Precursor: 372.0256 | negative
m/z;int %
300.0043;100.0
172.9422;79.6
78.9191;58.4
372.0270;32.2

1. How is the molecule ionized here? [M-H]-
2. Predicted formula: C15H17BrFNO4
3. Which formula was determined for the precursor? C15H16BrFNO4-
4. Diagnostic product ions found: 78.9191 = bromide
5. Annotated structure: O=C(O)CCN(C(=O)c1cc(Br)ccc1F)C1CCOCC1
6. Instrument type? Bruker timsTOF Pro 2
7. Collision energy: 20/40/60 eV combined
8. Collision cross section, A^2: 186.4
